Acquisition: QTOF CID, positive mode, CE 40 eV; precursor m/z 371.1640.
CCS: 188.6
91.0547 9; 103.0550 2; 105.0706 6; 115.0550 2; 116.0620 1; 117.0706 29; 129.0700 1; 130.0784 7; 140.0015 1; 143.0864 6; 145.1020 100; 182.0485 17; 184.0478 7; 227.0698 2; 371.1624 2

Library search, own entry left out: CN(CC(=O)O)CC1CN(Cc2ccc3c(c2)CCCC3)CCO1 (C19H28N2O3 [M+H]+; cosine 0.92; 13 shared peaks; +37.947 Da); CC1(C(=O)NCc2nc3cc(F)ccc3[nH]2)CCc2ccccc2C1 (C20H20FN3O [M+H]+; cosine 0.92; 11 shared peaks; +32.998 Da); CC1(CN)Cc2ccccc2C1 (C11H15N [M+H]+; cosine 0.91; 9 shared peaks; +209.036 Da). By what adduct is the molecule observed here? [M+H]+. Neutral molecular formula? C20H23ClN4O. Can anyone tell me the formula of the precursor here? C20H24ClN4O+. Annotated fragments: 182.0485 C8H9ClN3+; 145.1020 C11H13+; 143.0864 C11H11+; 130.0784 C10H10+; 117.0706 C9H9+; 105.0706 C8H9+; 91.0547 C7H7+. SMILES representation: O=C(NCC1CCCc2ccccc21)c1nc(N2CCCC2)ncc1Cl.
